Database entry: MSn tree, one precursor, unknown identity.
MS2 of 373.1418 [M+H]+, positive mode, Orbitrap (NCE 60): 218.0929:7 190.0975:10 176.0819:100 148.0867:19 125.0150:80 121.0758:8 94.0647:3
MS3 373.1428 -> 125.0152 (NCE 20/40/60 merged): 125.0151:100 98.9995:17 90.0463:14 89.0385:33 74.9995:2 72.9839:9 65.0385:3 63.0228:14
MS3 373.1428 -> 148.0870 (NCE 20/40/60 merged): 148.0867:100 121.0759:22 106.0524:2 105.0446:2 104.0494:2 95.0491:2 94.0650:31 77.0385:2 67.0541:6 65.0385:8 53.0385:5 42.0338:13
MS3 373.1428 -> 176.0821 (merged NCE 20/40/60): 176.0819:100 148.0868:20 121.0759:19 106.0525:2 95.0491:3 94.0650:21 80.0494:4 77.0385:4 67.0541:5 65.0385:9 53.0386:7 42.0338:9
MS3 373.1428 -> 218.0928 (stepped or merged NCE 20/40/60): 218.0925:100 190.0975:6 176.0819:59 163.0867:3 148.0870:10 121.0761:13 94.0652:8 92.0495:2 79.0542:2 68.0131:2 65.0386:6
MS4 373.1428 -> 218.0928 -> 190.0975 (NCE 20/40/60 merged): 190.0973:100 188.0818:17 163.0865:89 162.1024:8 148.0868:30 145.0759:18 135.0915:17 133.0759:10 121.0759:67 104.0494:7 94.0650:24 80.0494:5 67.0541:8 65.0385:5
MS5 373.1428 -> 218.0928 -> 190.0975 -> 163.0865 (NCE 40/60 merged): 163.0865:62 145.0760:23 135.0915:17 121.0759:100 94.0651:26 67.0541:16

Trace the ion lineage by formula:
C19H22ClN4O2+ -(C12H16N4O2)-> C7H6Cl+
C19H22ClN4O2+ -(C11H12ClNO2)-> C8H10N3+
C19H22ClN4O2+ -(C10H12ClNO)-> C9H10N3O+
C19H22ClN4O2+ -(C8H10ClN)-> C11H12N3O2+ -(CO)-> C10H12N3O+ -(CHN)-> C9H11N2O+
Which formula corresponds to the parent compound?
C19H21ClN4O2
Proposed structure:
Cc1nc2cc(=O)[nH]n2c(C)c1CCC(=O)N(C)Cc1ccc(Cl)cc1
